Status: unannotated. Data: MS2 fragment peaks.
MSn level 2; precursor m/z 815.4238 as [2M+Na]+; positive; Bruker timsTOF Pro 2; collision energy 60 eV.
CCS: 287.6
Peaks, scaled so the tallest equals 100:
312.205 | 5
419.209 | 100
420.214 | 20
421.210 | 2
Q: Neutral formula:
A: C19H32N4O3S
Q: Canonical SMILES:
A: Cn1ncc2c1CCN(S(C)(=O)=O)C2C(=O)NCC(C)(C)C1CCCCC1
